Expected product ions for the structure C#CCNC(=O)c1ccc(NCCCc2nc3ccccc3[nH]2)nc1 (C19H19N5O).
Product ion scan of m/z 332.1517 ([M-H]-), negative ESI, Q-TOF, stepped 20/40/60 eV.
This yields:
**High (over 30%)** 332.152 [C19H18N5O-], 174.067 [C9H8N3O-]
**Mid (5 to 30%)** 118.041 [C6H4N3-], 119.062 [C7H7N2-], 157.076 [C10H9N2-], 131.061 [C8H7N2-]
**Low (up to 5%)** 130.054 [C8H6N2-], 91.030 [C5H3N2-]
